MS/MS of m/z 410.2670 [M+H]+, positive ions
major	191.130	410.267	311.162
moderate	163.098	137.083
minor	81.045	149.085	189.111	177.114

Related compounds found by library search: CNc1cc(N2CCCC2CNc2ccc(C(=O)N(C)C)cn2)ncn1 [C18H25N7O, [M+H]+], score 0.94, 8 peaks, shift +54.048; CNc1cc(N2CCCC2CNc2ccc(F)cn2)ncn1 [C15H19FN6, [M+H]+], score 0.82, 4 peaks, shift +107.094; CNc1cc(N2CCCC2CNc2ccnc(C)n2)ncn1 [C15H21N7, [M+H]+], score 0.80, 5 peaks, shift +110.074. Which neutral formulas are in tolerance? C21H35F4NO2 (-1.6 ppm), C22H31N7O (+1.7 ppm), C14H35N9O3S (+3.3 ppm), C19H37F2N3O2S (+5.5 ppm), C16H36ClN7O3 (+7.1 ppm); 39 CHNOPSFCl formulas within 10 ppm. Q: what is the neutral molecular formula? C22H31N7O. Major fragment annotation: 311.162 C16H19N6O+, 191.130 C10H15N4+, 163.098 C8H11N4+. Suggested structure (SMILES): C1CN(C(=O)c2ccc(NCC3CCCN3c3cc(NC)ncn3)nc2)CCC1C. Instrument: Bruker timsTOF Pro 2. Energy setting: stepped 20/40/60 eV. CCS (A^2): 211.7.
